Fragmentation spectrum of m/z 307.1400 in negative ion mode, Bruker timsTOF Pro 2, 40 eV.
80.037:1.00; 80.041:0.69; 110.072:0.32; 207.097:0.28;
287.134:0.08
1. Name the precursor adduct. [M-H]-
2. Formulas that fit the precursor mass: C15H21FN4S (+0.6 ppm), C14H26ClFN2S (-5.4 ppm), C11H21FN4O5 (-7.5 ppm), C9H20N6O6 (+9.2 ppm); 27 CHNOPSFCl formulas within 10 ppm
3. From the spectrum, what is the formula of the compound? C15H21FN4S
4. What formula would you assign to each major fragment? 287.134 C15H19N4S-, 207.097 C11H15N2S-, 110.072 C5H8N3-, 80.037 C4H4N2-
5. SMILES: CN(Cc1ncc[nH]1)CC1CC(F)CN1Cc1cccs1
